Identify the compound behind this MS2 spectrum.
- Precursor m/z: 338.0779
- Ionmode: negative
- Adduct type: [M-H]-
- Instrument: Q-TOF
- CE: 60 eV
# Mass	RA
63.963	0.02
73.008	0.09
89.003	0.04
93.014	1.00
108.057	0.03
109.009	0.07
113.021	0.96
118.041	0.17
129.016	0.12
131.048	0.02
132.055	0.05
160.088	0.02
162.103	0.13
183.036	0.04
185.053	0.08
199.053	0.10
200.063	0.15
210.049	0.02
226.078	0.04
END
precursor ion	C15H14F2N3O2S-
formula	C15H15F2N3O2S
groups	aniline nitrogen, sulfonamide, benzene ring, pyridine, pyrrolidine, aryl fluoride
smiles	O=S(=O)(Nc1cccnc1N1CCCC1)c1cc(F)ccc1F
name	2,5-difluoro-N-[2-(pyrrolidin-1-yl)pyridin-3-yl]benzene-1-sulfonamide
